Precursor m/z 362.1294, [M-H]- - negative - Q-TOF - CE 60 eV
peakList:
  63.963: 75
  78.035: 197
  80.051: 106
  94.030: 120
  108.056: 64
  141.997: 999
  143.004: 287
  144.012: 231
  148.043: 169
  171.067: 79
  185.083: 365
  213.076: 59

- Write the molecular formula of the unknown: C16H21N5O3S
- Putative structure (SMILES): Cc1nnccc1NC(=O)c1cc(S(=O)(=O)N2CCCCC2)cn1C
